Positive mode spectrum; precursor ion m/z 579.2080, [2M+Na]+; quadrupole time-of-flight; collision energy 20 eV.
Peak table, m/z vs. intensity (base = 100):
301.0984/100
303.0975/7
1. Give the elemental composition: C14H18N2O2S
